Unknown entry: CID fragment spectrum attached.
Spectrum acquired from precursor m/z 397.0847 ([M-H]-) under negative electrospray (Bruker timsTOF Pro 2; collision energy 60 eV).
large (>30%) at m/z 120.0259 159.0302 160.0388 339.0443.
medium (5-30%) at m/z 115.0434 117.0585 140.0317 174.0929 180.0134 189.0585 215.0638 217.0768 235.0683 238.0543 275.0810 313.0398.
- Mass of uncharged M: 398.0912
- The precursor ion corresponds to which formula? C18H16F3N2O3S-
- Note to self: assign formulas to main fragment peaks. 339.0443 C15H10F3N2O2S-; 160.0388 C7H5F3N-; 140.0317 C7H4F2N-; 120.0259 C7H3FN-; 117.0585 C8H7N-
- Which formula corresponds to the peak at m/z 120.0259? C7H3FN-
- Name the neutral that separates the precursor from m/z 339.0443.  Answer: C3H6O
- Composition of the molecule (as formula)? C18H17F3N2O3S
- What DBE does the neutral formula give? 10
- Can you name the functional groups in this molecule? amide, aniline nitrogen, sulfonamide, benzene ring, aryl fluoride
- Annotated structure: CCC(=O)N1CCc2ccc(S(=O)(=O)Nc3ccc(F)c(C(F)F)c3)cc21
